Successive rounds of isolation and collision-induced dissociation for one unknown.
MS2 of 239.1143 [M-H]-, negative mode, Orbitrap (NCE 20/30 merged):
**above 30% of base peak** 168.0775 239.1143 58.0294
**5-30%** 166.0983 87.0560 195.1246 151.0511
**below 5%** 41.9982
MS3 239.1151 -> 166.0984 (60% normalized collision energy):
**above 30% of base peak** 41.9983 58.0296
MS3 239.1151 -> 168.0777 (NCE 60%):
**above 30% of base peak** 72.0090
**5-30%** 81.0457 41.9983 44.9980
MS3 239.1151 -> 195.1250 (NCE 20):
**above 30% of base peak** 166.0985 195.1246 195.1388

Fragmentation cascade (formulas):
C10H15N4O3- -(C2H3NO2)-> C8H12N3O-
C10H15N4O3- -(C3H5NO)-> C7H10N3O2-
C10H15N4O3- -(CO2)-> C9H15N4O-
MolecularFormula: C10H16N4O3. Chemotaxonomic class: Hybrid peptides. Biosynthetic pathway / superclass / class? Amino acids and Peptides > Small peptides > Dipeptides. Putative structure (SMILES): N(C(=O)CCN)C(Cc1cncn1C)C(=O)O. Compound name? Anserine. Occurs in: Pyropia yezoensis, Caenorhabditis elegans.
